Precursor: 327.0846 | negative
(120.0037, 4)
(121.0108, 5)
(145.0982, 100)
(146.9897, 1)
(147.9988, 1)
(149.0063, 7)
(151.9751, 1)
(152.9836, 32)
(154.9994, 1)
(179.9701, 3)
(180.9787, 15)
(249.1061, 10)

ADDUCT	[M-H]-
CANDIDATE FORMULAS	C14H20N2O3S2 (+1.0 ppm), C12H17N4O5P (-5.4 ppm), C14H14F6O2 (+6.3 ppm), C12H11F3N6O2 (+7.1 ppm), C16H18F2O3S (-7.9 ppm); 75 CHNOPSFCl formulas within 10 ppm
FORMULA	C14H20N2O3S2
SMILES	CN(C)CCN(CC(=O)O)C(=O)C1SCCc2sccc21
INSTRUMENT	Bruker timsTOF Pro 2
COLLISION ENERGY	40 eV
CCS	179.5
